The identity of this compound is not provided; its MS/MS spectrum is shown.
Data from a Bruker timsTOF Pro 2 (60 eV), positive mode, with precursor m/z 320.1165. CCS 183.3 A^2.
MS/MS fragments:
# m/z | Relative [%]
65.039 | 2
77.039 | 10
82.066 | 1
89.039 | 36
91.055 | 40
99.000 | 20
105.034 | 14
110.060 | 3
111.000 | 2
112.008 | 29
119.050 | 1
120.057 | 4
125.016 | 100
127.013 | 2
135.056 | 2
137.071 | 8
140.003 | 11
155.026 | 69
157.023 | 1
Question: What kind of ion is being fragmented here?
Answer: [M+H]+
Question: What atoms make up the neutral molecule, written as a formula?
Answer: C16H18ClN3O2
Question: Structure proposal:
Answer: COc1ccc(Cl)c(Cn2cnc3c(c2=O)CCNCC3)c1
Question: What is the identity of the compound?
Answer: 3-[(2-chloro-5-methoxyphenyl)methyl]-3H,4H,5H,6H,7H,8H,9H-pyrimido[4,5-d]azepin-4-one
